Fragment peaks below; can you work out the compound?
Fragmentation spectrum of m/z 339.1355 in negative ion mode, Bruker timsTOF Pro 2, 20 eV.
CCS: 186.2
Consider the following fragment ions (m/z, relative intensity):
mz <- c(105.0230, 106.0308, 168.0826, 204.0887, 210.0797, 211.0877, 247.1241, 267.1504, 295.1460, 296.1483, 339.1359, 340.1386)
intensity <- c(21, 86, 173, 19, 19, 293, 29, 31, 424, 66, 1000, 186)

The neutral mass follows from [M-H]- as 339.1355 + 1.0073 = 340.1428 Da.
10 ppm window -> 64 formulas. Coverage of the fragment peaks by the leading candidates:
C19H20N2O4 +1.4 ppm, 80%
C13H21N6O3P +4.4 ppm, 80%
C12H17FN8O3 +5.9 ppm, 80%
Rather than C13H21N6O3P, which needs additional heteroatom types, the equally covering C19H20N2O4 is selected (+1.4 ppm, RDBE 11).
Proposed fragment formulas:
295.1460 C18H19N2O2-, loss of carbon dioxide (CO2)
267.1504 C17H19N2O-, loss of C2O3
211.0877 C13H11N2O-, loss of C6H8O3
168.0826 C12H10N-, loss of C7H9NO4
106.0308 C6H4NO-, loss of C13H15NO3
Explained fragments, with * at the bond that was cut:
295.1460 *c1cccc(C(=O)N(Cc2ccccc2)CC2CCCO2)n1
211.0877 *c1cccc(C(=O)N(*)Cc2ccccc2)n1
Hence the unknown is O=C(O)c1cccc(C(=O)N(Cc2ccccc2)CC2CCCO2)n1, corresponding to C19H20N2O4.
